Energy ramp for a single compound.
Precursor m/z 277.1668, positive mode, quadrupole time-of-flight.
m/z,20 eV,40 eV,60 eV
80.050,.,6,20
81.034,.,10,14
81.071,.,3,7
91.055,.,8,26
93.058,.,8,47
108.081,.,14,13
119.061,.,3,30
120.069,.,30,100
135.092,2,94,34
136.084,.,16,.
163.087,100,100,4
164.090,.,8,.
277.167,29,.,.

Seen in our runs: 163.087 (C9H11N2O+) tops the low-energy scan, 120.069 (C7H8N2+) tops the high-energy scan.
Question: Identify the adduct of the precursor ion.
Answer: [M+H]+
Question: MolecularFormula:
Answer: C14H20N4O2
Question: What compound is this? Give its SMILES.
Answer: CCc1ncnc(CC)c1C(=O)NCC1CNC(=O)C1
